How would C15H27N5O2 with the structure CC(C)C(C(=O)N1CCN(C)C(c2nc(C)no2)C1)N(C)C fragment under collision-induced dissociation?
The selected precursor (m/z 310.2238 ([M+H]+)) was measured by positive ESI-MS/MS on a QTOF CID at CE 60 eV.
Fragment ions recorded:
70.0659:7 84.0812:16 85.0888:47 100.1123:100
Ion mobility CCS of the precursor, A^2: 171.3
